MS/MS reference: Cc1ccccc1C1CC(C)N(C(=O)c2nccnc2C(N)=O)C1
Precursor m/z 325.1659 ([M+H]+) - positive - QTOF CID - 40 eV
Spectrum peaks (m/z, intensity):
105.0706 63 C8H9+
117.0708 33 C9H9+
131.0864 36 C10H11+
132.0562 15 C7H6N3+
142.0654 23 C10H8N+
144.0939 29 C11H12+
159.1175 100 C12H15+
162.0308 25 C7H4N3O2+
176.0461 17 C8H6N3O2+
222.1030 21 C14H12N3+
248.0824 35 C15H10N3O+
266.0928 18 C15H12N3O2+
